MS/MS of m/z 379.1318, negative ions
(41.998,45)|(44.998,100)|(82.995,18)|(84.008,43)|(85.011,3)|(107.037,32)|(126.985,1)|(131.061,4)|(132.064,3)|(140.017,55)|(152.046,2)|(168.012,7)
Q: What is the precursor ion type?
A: [M+HCOO]-
Q: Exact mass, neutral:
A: 334.1351
Q: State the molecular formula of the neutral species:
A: C17H22N2O3S
Q: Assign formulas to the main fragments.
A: 140.017 C6H6NOS-; 107.037 C6H5NO-; 84.008 C3H2NO2-; 82.995 C4H3S-; 41.998 CNO-
Q: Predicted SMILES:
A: CCCCOc1ccc(NC(=O)NCC(O)c2cccs2)cc1
Q: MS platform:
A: Orbitrap ID-X
Q: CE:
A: NCE 60
